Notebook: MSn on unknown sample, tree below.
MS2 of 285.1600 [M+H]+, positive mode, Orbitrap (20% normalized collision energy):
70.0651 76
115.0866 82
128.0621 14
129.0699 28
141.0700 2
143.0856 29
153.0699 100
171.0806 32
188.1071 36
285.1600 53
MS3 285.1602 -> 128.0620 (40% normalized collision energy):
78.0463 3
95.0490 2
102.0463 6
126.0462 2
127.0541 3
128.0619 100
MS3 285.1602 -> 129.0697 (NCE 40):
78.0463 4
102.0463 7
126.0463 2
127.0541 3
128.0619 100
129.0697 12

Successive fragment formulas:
C17H21N2O2+ -(C7H13N2O2)-> C10H8+
C17H21N2O2+ -(C7H12N2O2)-> C10H9+
1. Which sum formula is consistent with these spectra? C17H20N2O2
2. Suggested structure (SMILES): C#CCOC1Cc2ccccc2C1NC(=O)C1CCCN1
